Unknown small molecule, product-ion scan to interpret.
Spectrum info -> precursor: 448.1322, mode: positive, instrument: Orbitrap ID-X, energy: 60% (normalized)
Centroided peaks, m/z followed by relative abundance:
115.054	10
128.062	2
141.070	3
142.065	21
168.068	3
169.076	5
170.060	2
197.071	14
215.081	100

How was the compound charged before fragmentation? [M+H]+. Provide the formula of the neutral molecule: C24H21N3O4S. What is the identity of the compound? METHYL 5-{1H,4H,5H-BENZO[G]INDAZOLE-3-AMIDO}-3-ETHOXY-1-BENZOTHIOPHENE-2-CARBOXYLATE. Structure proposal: CCOc1c(C(=O)OC)sc2ccc(NC(=O)c3[nH]nc4c3CCc3ccccc3-4)cc12.
